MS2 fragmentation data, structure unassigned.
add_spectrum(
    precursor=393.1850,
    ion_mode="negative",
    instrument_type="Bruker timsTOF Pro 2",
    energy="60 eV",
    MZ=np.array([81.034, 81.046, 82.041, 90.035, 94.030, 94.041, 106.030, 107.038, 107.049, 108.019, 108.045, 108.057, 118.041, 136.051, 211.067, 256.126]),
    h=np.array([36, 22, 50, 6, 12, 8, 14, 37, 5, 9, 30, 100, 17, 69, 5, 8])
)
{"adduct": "[M-H]-", "formula": "C21H23FN6O", "smiles": "O=C(CCCc1c[nH]nn1)N1CCC(c2nccc(-c3ccc(F)cc3)n2)CC1"}
